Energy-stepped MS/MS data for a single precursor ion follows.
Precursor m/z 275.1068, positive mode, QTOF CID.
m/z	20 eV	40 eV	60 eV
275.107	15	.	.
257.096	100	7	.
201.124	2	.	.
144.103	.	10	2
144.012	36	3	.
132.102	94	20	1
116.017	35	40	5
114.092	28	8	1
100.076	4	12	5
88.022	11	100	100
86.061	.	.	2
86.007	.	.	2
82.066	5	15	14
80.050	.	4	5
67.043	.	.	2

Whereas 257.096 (C11H17N2O3S+) is the most intense fragment under gentle conditions, 88.022 (C3H6NS+) prevails under harsh ones.
{"adduct": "[M+H]+", "fragments": "257.096 C11H17N2O3S+; 144.103 C7H14NO2+; 144.012 C5H6NO2S+; 132.102 C6H14NO2+; 116.017 C4H6NOS+; 114.092 C6H12NO+; 100.076 C5H10NO+; 88.022 C3H6NS+", "formula": "C11H18N2O4S", "name": "3-{2-[(2S,4R)-2-(hydroxymethyl)-4-methoxypyrrolidin-1-yl]-2-oxoethyl}-1,3-thiazolidin-4-one", "smiles": "C(=O)(CN1CSCC1=O)N1CC(OC)CC1CO"}
